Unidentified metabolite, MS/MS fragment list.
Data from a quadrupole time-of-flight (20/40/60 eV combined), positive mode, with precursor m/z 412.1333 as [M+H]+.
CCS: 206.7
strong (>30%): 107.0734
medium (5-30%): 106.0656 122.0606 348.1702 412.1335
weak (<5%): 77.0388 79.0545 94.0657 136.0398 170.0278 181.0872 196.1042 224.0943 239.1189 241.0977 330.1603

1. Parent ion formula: C21H22N3O4S+
2. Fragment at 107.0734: C7H9N+
3. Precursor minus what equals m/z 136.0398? C14H16N2O2S
4. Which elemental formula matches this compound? C21H21N3O4S
5. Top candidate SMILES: Cc1cccc(NS(=O)(=O)c2cc(NC(=O)c3cc(C4CC4)on3)ccc2C)c1
6. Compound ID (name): 5-cyclopropyl-N-{4-methyl-3-[(3-methylphenyl)sulfamoyl]phenyl}-1,2-oxazole-3-carboxamide
